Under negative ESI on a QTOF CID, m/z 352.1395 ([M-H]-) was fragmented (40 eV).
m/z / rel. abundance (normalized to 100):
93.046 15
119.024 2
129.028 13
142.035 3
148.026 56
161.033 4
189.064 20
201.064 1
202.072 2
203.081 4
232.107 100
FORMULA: C16H18F3N5O
SMILES: CN(CC1CCc2nc(C(F)(F)F)cn2C1)C(=O)Nc1ccncc1
NAME: 3-methyl-1-(pyridin-4-yl)-3-{[2-(trifluoromethyl)-5H,6H,7H,8H-imidazo[1,2-a]pyridin-6-yl]methyl}urea
